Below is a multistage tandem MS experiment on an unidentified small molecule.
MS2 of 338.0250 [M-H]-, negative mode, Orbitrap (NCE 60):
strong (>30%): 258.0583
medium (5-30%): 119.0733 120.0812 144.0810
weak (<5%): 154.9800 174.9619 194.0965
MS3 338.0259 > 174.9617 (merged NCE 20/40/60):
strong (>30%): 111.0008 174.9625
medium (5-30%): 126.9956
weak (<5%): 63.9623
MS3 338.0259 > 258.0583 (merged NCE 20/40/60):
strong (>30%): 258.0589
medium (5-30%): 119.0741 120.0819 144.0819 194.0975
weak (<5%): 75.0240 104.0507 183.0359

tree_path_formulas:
C15H13ClNO4S- -(C9H9NO2)-> C6H4ClO2S-
C15H13ClNO4S- -(CHClO2)-> C14H12NO2S-
1. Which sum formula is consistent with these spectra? C15H14ClNO4S
2. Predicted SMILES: Cc1ccc(NS(=O)(=O)c2ccc(Cl)c(C(=O)O)c2)cc1C
